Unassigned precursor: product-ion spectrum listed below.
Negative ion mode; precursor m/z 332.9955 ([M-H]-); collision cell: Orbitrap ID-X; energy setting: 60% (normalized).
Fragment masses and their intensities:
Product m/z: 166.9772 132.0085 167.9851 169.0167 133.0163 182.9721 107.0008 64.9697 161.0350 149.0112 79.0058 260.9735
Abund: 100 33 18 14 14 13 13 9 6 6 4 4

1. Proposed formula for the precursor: C11H10ClN2O6S-
2. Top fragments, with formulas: 260.9735 C8H6ClN2O4S-, 167.9851 C7H3ClNO2-, 132.0085 C7H2NO2-, 64.9697 HO2S-
3. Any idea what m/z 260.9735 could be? C8H6ClN2O4S-
4. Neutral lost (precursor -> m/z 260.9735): C3H4O2
5. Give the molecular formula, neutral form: C11H11ClN2O6S
6. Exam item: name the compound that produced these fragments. 3-(N-methyl-5-chloro-2-oxo-2,3-dihydro-1,3-benzoxazole-6-sulfonamido)propanoic acid
7. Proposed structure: CN(CCC(=O)O)S(=O)(=O)c1cc2oc(=O)[nH]c2cc1Cl
